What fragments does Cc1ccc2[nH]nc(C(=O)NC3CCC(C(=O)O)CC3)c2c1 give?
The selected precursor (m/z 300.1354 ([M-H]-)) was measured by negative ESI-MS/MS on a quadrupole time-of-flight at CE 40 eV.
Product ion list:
124.076 9
130.053 7
131.061 100
142.087 13
168.068 4
Collision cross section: 183.1
